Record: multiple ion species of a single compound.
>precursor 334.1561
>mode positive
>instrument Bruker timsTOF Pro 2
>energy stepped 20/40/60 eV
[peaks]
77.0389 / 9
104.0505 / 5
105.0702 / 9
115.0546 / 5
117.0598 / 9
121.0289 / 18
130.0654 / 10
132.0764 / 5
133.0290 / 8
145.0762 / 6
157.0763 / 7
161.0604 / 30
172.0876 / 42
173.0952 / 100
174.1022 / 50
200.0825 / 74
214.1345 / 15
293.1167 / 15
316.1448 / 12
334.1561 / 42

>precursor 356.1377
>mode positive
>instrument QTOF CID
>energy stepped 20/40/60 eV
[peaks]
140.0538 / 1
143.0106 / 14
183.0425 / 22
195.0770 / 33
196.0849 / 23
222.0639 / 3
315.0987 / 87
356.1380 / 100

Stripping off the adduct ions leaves 333.1488 from 334.1561 as [M+H]+; 333.1485 from 356.1377 as [M+Na]+.
Formula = C20H19N3O2
Fragments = from the [M+H]+ precursor, 200.0825 C11H10N3O+; 174.1022 C10H12N3+; 172.0876 C10H10N3+; 161.0604 C10H9O2+; 121.0289 C7H5O2+
Smiles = C=CCOc1ccccc1C(=O)Nc1nn(-c2ccccc2)cc1C
Name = N-(4-methyl-1-phenyl-1H-pyrazol-3-yl)-2-(prop-2-en-1-yloxy)benzamide
